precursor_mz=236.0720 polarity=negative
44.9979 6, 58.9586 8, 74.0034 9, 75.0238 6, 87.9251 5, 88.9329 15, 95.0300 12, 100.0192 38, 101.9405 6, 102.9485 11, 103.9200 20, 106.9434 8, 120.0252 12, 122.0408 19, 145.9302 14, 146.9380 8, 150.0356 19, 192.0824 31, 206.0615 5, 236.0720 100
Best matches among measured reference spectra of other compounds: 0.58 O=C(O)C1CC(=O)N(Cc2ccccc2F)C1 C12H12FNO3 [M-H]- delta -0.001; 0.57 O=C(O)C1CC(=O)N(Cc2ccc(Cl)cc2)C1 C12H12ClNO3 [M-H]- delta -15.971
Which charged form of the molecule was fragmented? [M-H]-
Which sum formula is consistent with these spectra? C12H12FNO3
Can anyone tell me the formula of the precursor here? C12H11FNO3-
Which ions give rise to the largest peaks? 192.0824 C11H11FNO-, 150.0356 C8H5FNO-, 122.0408 C7H5FN-, 120.0252 C7H3FN-, 100.0192 C7H2N-, 95.0300 C6H4F-, 75.0238 C6H3-, 44.9979 CHO2-
Deduced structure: O=C(O)C1CC(=O)N(Cc2cccc(F)c2)C1
Instrument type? Orbitrap ID-X, MSn scans merged into one pseudo-MS2
CE: stepped or merged NCE 20/30/40/60
